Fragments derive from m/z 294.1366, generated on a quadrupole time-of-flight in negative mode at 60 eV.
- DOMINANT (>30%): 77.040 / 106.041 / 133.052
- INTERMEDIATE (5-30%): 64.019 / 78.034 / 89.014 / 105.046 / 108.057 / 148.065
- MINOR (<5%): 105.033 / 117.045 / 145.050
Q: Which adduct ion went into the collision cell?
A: [M-H]-
Q: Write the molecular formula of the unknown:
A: C16H17N5O
Q: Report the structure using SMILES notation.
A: Cc1nnc2ccc(NC3CCOC3c3ccccc3)nn12
